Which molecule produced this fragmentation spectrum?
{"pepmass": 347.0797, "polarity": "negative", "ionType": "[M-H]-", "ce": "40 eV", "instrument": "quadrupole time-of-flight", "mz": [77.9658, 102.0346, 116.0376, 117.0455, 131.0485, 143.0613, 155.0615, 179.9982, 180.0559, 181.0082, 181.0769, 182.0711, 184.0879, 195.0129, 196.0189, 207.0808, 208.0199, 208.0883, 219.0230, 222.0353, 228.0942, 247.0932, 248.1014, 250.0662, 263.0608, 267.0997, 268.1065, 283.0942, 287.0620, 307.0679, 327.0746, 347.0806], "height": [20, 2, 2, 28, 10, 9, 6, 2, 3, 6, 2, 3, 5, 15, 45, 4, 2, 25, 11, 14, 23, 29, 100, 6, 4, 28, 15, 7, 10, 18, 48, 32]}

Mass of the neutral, [M-H]- basis: 347.0797 + 1.0073 = 348.0870 Da
Of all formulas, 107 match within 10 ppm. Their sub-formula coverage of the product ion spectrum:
C13H15F3N4O2S +0.6 ppm, 92%
C14H19F2N2O2PS -0.9 ppm, 92%
C11H18ClN6O3P +0.9 ppm, 80%
C11H17F4N2O4P +2.2 ppm, 81%
C10H14ClFN8O3 +2.4 ppm, 92%
While C13H15F3N4O2S and C10H14ClFN8O3 explain an equal share of the peaks, the assignment goes to C13H15F3N4O2S (+0.6 ppm, RDBE 7).
Product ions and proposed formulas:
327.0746 C13H13F2N4O2S-, loss of hydrogen fluoride (FH)
307.0679 C13H12FN4O2S-, loss of F2H2
268.1065 C13H13F3N3-, loss of HNO2S
267.0997 C13H12F3N3-, loss of H2NO2S
228.0942 C13H11FN3-, loss of F2H3NO2S
222.0353 C9H8N3O2S-, loss of C4H6F3N
196.0189 C7H6N3O2S-, loss of C6H8F3N
117.0455 C7H5N2-, loss of C6H9F3N2O2S
77.9658 NO2S-, loss of C13H14F3N3
Here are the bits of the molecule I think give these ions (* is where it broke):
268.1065 *c1ccc(NC2CCN(CC(F)(F)F)C2)c(C#N)c1
267.0997 *c1ccc(NC2CCN(CC(F)(F)F)C2)c(C#N)c1
196.0189 *Nc1ccc(S(N)(=O)=O)cc1C#N
117.0455 *Nc1ccc(*)cc1C#N
What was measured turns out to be C(F)(F)(F)CN1CCC(Nc2ccc(S(N)(=O)=O)cc2C#N)C1, i.e. C13H15F3N4O2S.
